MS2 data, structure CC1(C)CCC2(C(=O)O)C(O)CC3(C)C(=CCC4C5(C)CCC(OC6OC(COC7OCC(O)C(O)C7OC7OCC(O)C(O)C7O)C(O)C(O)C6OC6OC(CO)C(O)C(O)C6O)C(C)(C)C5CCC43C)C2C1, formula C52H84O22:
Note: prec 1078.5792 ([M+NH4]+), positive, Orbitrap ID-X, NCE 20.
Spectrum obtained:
85.0286/10 "C4H5O2+" | 97.0287/11 "C5H5O2+" | 115.0392/9 "C5H7O3+" | 127.0393/9 "C6H7O3+" | 133.0501/16 "C5H9O4+" | 145.0499/28 "C6H9O4+" | 163.0606/24 "C6H11O5+" | 211.0608/16 | 229.0715/14 "C10H13O6+" | 241.0710/10 | 247.0820/15 "C10H15O7+" | 259.0818/44 "C11H15O7+" | 265.0922/67 "C10H17O8+" | 277.0928/9 "C11H17O8+" | 295.1031/100 "C11H19O9+" | 325.1136/50 "C12H21O10+" | 427.1442/5 | 437.3419/8 "C30H45O2+" | 455.3518/13 "C30H47O3+" | 457.1558/6
